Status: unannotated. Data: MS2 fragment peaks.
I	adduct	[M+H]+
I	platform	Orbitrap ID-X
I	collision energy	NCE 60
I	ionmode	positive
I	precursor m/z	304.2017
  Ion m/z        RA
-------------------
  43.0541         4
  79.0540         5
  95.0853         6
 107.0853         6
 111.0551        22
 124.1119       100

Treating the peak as [M+H]+ leaves a neutral of 304.2017 - 1.0073 = 303.1944 Da.
6 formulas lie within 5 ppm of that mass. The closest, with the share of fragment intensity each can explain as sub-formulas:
C17H25N3O2 -0.8 ppm, 100%
C10H22FN9O +4.3 ppm, 100%
C14H26FN3O3 -4.6 ppm, 100%
Coverage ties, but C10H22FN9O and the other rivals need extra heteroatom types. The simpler C17H25N3O2 is right (-0.8 ppm; RDBE 7).
Product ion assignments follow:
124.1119 C8H14N+, loss of C9H12N2O2
111.0551 C5H7N2O+, loss of C12H19NO
107.0853 C8H11+, loss of C9H15N3O2
95.0853 C7H11+, loss of C10H15N3O2
79.0540 C6H7+, loss of C11H19N3O2
43.0541 C3H7+, loss of C14H19N3O2
Note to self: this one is Cc1cnc(OCC23CCCC2CN(C(=O)C(C)C)C3)nc1, C17H25N3O2.
